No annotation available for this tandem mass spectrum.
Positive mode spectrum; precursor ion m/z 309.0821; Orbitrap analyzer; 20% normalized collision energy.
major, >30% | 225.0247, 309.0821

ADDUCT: [M+H]+
NEUTRAL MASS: 308.0750
PRECURSOR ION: C15H18ClN2OS+
FRAGMENTS: 225.0247 C10H10ClN2S+
FORMULA: C15H17ClN2OS
RDBE: 8
GROUPS: amide; benzene ring; thiazole; aryl chloride
SMILES: CCCCC(=O)Nc1ncc(Cc2ccccc2Cl)s1
